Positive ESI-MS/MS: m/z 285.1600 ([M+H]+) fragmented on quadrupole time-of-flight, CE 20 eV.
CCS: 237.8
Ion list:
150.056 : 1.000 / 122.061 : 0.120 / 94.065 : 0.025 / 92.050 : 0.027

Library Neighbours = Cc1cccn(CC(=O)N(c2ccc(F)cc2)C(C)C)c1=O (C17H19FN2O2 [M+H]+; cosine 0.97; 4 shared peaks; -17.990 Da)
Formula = C17H20N2O2
Precursor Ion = C17H21N2O2+
Fragments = 150.056 C8H8NO2+; 122.061 C7H8NO+
Groups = amide; benzene ring; pyridine
Smiles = Cc1ccc(OCC(=O)Nc2c(C)cc(C)cc2C)nc1
Name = 2-[(5-methylpyridin-2-yl)oxy]-N-(2,4,6-trimethylphenyl)acetamide
